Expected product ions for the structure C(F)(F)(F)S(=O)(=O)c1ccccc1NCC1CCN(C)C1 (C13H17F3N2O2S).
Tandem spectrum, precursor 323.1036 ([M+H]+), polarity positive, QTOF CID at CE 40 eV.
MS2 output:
| m/z | rel. int. | ion |
|---|---|---|
| 70.0651 | 21 | C4H8N+ |
| 82.0652 | 27 | C5H8N+ |
| 84.0806 | 32 | C5H10N+ |
| 93.0577 | 11 | C6H7N+ |
| 96.0810 | 42 | C6H10N+ |
| 97.0887 | 32 | C6H11N+ |
| 98.0967 | 100 | C6H12N+ |
| 105.0577 | 12 | C7H7N+ |
| 132.0811 | 6 | C9H10N+ |
| 146.0966 | 14 | C10H12N+ |
| 159.1047 | 18 | C11H13N+ |
| 238.0143 | 20 | C8H7F3NO2S+ |
